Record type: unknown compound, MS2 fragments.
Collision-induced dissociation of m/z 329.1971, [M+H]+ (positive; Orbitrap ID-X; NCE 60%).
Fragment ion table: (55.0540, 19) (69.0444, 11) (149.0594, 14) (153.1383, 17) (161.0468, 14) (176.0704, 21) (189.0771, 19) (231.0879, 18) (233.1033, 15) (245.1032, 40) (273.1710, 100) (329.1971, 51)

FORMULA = C18H24N4O2
SMILES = c1cc(-c2nnc(N3CCC(C)C(C)C3)n2C)cc2c1OCCO2
